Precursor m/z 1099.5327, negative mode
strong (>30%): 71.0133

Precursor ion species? [M-H]-. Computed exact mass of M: 1100.5403. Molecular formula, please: C54H84O23. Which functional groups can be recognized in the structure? carboxylic acid, ester, alcohol, glycoside. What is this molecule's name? Sodium aescinate. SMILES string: CC(=O)OC(C)C(C)C(=O)OCC12C3CC4(C)C(=CCC5C6(C)CCC(OC7OC(C(=O)O)C(OC8OC(CO)C(O)C(O)C8O)C(O)C7OC7OCC(O)C(O)C7O)C(C)(CO)C6CCC54C)C1CC(C)(C)C(O3)C2O. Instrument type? Orbitrap ID-X. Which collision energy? NCE 60.
